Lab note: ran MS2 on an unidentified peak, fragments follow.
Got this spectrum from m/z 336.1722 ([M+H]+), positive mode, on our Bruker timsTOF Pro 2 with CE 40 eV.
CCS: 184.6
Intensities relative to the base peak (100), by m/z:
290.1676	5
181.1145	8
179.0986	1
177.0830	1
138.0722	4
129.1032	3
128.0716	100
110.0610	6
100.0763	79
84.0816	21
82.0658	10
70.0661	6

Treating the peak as [M+H]+ leaves a neutral of 336.1722 - 1.0073 = 335.1649 Da.
Mass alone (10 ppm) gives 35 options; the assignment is C17H22FN3O3, error +1.2 ppm, RDBE 8.
What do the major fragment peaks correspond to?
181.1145 C10H14FN2+, loss of C7H9NO3
128.0716 C6H10NO2+, loss of C11H13FN2O
100.0763 C5H10NO+, loss of C12H13FN2O2
84.0816 C5H10N+, loss of C12H13FN2O3
82.0658 C5H8N+, loss of C12H15FN2O3
Pieces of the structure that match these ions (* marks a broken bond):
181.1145 *N1CCN(c2ccccc2F)CC1
128.0716 *CN1CCCC1C(=O)O
100.0763 *C(=O)C1CCCN1*
84.0816 *CN1CCCC1*
Assigned: (2R)-1-{2-[4-(2-fluorophenyl)piperazin-1-yl]-2-oxoethyl}pyrrolidine-2-carboxylic acid / C17H22FN3O3 / O=C(O)C1CCCN1CC(=O)N1CCN(c2ccccc2F)CC1
